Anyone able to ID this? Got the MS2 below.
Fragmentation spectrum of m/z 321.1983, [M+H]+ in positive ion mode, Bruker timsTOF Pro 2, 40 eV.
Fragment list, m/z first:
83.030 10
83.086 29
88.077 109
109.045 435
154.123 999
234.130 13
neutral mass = 320.1900
precursor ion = C18H26FN2O2+
fragments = 154.123 C9H16NO+, 109.045 C7H6F+, 88.077 C4H10NO+
diagnostic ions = 109.045 = fluorobenzyl
formula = C18H25FN2O2
rdbe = 7
groups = amide; tertiary amine; benzene ring; morpholine; aryl fluoride
smiles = O=C(CC1(N2CCOCC2)CCCC1)NCc1ccc(F)cc1
